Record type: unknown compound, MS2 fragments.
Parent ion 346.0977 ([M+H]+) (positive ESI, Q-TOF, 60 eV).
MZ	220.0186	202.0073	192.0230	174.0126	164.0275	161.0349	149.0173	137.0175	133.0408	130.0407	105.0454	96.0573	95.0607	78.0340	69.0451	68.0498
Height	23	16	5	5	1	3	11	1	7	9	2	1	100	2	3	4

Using [M+H]+, the arithmetic 346.0977 - 1.0073 gives 345.0904 Da for M.
Of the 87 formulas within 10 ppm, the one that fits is C15H15N5O3S (+2.5 ppm, RDBE 11).
Annotated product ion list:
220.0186 C9H6N3O2S+, loss of C6H10N2O
202.0073 C9H4N3OS+, loss of C6H12N2O2
192.0230 C8H6N3OS+, loss of C7H10N2O2
174.0126 C8H4N3S+, loss of C7H12N2O3
130.0407 C7H4N3+, loss of C8H12N2O3S
95.0607 C5H7N2+, loss of C10H9N3O3S
69.0451 C3H5N2+, loss of C12H11N3O3S
Fragment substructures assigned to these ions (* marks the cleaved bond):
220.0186 *Sc1nc2nc(C)cc(C(*)=O)c2c(=O)[nH]1
202.0073 *CSc1nc2nc(C)cc(*)c2c(=O)[nH]1
192.0230 *Sc1nc2nc(C)cc(*)c2c(=O)[nH]1
95.0607 *CCc1cn[nH]c1
Conclusion: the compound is COC(=O)c1cc(C)nc2nc(SCCc3cn[nH]c3)[nH]c(=O)c12, formula C15H15N5O3S.
